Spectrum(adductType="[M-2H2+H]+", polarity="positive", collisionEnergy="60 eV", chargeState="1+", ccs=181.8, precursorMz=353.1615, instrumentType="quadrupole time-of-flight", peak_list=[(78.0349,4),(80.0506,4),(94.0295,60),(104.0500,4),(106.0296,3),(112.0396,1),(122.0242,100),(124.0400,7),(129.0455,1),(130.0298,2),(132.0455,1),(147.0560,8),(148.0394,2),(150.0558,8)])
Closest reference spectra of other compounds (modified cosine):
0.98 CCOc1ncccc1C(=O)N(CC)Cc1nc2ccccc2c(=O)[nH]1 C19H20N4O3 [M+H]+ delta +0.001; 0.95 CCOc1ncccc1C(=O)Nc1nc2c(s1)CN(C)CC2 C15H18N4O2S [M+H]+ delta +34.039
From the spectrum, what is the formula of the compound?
C19H24N4O3
Write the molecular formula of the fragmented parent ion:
C19H21N4O3+
What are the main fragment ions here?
150.0558 C8H8NO2+; 122.0242 C6H4NO2+; 94.0295 C5H4NO+
Groups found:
amide, lactam, furan, pyrazole
Suggested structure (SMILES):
CCc1occc1C(=O)NC1CCC(=O)N(C2CC2)C1c1ccnn1C
